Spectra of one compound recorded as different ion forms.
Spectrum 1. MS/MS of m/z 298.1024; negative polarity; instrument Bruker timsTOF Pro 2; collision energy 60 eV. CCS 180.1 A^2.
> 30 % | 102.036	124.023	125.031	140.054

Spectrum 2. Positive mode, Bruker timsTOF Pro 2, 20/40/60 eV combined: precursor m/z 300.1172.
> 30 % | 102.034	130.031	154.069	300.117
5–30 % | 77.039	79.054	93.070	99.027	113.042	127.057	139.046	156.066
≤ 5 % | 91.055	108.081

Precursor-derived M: 299.1097 from 298.1024 as [M-H]-; 299.1099 from 300.1172 as [M+H]+.
Q: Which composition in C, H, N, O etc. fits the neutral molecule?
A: C16H17N3OS
Q: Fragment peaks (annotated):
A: from the [M-H]- precursor, 140.054 C7H10NS-; 125.031 C6H7NS-; 124.023 C6H6NS-; 102.036 C7H4N-
Q: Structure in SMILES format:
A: CC(C)(C)c1csc(CNC(=O)c2ccc(C#N)cc2)n1
